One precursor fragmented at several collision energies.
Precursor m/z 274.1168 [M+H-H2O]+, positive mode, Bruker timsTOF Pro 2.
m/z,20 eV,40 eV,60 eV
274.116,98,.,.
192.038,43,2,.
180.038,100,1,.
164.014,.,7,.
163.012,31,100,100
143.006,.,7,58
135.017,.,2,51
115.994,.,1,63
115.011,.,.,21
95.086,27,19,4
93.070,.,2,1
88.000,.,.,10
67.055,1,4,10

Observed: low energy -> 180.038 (C5H5F3N3O+) base peak; high energy -> 163.012 (C5H2F3N2O+) base peak.
{"fragments": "192.038 C6H5F3N3O+; 180.038 C5H5F3N3O+; 163.012 C5H2F3N2O+; 143.006 C5HF2N2O+; 135.017 C4H2F3N2+; 115.011 C4HF2N2+; 95.086 C7H11+", "formula": "C12H16F3N3O2", "name": "N-{[(1S,2R)-2-hydroxycyclohexyl]methyl}-5-(trifluoromethyl)-1H-imidazole-4-carboxamide", "smiles": "O=C(NCC1CCCCC1O)c1nc[nH]c1C(F)(F)F"}
